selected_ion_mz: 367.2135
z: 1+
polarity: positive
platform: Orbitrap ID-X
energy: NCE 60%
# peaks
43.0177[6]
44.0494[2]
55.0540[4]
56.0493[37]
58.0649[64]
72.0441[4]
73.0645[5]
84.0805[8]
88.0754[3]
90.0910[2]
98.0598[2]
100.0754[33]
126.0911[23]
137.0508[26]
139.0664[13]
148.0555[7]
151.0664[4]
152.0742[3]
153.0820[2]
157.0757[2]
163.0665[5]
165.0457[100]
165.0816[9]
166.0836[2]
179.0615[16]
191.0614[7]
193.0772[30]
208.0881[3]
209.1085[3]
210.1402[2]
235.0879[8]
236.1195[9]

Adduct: [M+H]+
Neutral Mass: 366.2067
Formula: C18H27FN4O3
Precursor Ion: C18H28FN4O3+
Fragments: 193.0772 C10H10FN2O+; 179.0615 C9H8FN2O+; 165.0457 C8H6FN2O+; 137.0508 C7H6FN2+; 126.0911 C7H12NO+; 100.0754 C5H10NO+; 58.0649 C3H8N+; 56.0493 C3H6N+
Smiles: c1c(F)ccc(N2CCCN(C(C)=O)CC2)c1NC(=O)NC(C)(C)CO
